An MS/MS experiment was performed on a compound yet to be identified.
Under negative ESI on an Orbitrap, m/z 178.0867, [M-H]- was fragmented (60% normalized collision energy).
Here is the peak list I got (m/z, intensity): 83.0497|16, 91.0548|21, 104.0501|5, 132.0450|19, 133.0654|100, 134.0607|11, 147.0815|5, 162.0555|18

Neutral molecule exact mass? 179.0946. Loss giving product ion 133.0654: CH3NO. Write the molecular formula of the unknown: C10H13NO2. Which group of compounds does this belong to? Lipids and lipid-like molecules > Prenol lipids > Monoterpenoids. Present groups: phenol; benzene ring. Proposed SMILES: Cc1cc(O)c(C(C)C)cc1N=O. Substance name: 2-Isopropyl-5-methyl-4-nitrosophenol.
